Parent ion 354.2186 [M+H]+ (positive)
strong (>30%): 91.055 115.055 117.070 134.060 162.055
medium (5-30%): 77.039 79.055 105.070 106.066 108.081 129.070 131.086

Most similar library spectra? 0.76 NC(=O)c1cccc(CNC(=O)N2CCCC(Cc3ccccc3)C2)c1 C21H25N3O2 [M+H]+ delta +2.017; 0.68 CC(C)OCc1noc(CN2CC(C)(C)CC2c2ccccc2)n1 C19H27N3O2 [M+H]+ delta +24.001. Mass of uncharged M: 353.2103. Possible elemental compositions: C16H30F3N3S (+0.2 ppm), C21H27N3O2 (+2.8 ppm), C14H24FN9O (+7.2 ppm), C16H25F2N7 (-7.4 ppm), C15H32FN3O3S (-10.0 ppm); 31 CHNOPSFCl formulas within 10 ppm. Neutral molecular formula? C21H27N3O2. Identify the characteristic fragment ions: 91.055 = benzyl/tropylium, 77.039 = phenyl. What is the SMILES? CCc1c(C(=O)N2C(C)CC(c3ccccc3)C2C)[nH]c(C)c1C(N)=O. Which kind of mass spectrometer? Bruker timsTOF Pro 2. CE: 60 eV. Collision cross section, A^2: 191.3.
